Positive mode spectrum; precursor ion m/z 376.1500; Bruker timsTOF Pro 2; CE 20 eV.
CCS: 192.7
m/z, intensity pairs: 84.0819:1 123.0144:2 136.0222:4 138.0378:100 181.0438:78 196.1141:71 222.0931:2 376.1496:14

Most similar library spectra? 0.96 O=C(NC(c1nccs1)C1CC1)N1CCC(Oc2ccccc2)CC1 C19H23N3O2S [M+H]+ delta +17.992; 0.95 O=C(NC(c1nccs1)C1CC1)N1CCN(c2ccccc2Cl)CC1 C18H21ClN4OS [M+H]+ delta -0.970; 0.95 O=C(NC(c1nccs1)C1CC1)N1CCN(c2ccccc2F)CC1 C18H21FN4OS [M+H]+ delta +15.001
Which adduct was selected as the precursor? [M+H]+
Formula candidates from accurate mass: C20H26NO2PS (+1.4 ppm), C19H22FN3O2S (+2.8 ppm), C9H20F3N9O2S (+3.9 ppm), C10H22FN5O9 (+6.8 ppm); 98 CHNOPSFCl formulas within 10 ppm
Empirical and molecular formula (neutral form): C19H22FN3O2S
Can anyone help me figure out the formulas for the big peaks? 196.1141 C11H15FNO+
Which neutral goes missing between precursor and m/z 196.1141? C8H8N2OS
Structure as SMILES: O=C(NC(c1nccs1)C1CC1)N1CCC(Oc2ccc(F)cc2)CC1
